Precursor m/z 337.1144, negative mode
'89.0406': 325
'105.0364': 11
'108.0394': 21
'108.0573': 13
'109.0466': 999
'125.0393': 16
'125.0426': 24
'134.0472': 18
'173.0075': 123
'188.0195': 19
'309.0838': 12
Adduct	[M-H]-
Formula	C15H19FN4O2S
Rdbe	8
Groups	sulfonamide, benzene ring, aryl fluoride
Smiles	Cc1c(F)cccc1S(=O)(=O)NCc1nnc(C2CCC2)n1C
Instrument	Bruker timsTOF Pro 2
Collision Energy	60 eV
Ccs	181.0
